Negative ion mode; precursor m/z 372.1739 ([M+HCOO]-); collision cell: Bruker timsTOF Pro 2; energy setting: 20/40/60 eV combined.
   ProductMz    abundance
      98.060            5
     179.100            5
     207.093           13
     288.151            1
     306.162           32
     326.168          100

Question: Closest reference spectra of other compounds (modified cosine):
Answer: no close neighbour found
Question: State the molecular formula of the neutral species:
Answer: C16H23F2N3O2
Question: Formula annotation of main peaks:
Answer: 326.168 C16H22F2N3O2-, 306.162 C16H21FN3O2-, 98.060 C5H8NO-
Question: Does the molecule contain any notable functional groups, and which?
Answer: alcohol; tertiary amine; urea; benzene ring; pyrrolidine; aryl fluoride
Question: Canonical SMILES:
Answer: CN(C)Cc1cc(CNC(=O)N2CC(F)CC2CO)ccc1F
